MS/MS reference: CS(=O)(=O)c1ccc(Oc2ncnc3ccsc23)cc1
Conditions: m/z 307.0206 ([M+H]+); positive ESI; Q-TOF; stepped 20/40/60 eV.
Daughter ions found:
• 70.995	0.05
• 98.006	0.15
• 103.041	0.02
• 124.993	0.03
• 126.001	0.51
• 127.997	0.03
• 153.012	0.07 "C6H5N2OS+"
• 182.028	0.02
• 227.027	0.05 "C12H7N2OS+"
• 228.036	0.58 "C12H8N2OS+"
• 307.021	1.00 "C13H11N2O3S2+"
Ion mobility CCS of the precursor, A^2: 174.7
